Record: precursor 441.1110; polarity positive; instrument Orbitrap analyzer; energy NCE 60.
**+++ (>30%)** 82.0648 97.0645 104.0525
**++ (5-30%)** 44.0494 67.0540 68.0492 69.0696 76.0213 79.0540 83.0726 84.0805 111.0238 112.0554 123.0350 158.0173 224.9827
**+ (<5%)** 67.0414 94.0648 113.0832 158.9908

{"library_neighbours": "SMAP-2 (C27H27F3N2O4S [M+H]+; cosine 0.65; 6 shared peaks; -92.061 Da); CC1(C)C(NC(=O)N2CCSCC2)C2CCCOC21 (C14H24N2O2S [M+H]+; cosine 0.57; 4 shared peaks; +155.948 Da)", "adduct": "[M+H]+", "formula": "C17H23F3N2O4S2", "smiles": "O=S(=O)(NCC1(N2CCSCC2)CCOCC1)c1ccccc1OC(F)(F)F"}
